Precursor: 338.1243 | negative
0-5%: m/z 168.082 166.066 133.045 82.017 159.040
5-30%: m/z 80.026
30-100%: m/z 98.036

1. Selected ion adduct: [M-H]-
2. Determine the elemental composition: C15H16F3N5O
3. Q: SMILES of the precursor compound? n1cn(CC(=O)NC2CCCC2c2ccccc2C(F)(F)F)nn1
4. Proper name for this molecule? 2-(1H-1,2,3,4-tetrazol-1-yl)-N-{2-[2-(trifluoromethyl)phenyl]cyclopentyl}acetamide
5. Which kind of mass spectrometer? Bruker timsTOF Pro 2
6. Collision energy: 40 eV
7. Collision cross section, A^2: 173.6
